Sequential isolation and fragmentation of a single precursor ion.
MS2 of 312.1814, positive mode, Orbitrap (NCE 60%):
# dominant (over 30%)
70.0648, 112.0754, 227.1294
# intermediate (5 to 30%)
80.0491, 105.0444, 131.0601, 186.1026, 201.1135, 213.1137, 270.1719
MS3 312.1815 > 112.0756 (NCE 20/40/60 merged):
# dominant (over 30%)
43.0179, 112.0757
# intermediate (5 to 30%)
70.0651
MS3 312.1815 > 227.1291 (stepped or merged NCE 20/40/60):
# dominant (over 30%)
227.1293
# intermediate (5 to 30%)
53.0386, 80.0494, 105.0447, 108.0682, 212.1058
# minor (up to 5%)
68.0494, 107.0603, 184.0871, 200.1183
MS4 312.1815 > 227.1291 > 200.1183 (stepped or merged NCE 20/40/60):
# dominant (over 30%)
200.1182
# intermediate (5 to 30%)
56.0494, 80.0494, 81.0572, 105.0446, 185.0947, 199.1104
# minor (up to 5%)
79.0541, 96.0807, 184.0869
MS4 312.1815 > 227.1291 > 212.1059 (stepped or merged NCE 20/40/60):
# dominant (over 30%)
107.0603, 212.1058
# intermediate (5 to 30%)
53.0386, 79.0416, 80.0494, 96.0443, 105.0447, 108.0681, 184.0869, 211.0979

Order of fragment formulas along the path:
C17H22N5O+ -(C11H12N4)-> C6H10NO+
C17H22N5O+ -(C4H7NO)-> C13H15N4+ -(CHN)-> C12H14N3+
C17H22N5O+ -(C4H7NO)-> C13H15N4+ -(CH3)-> C12H12N4+
What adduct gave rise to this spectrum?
[M+H]+
What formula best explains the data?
C17H21N5O
Resolved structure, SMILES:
CCc1cc(N2CCN(C(C)=O)CC2)nc(-c2ccncc2)n1
